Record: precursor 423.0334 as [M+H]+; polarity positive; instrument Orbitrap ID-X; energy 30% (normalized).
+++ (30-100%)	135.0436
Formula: C19H16Cl2N2O3S
Smiles: OCc1cnc(SCc2ccc(Cl)cc2Cl)n1Cc1ccc2c(c1)OCO2
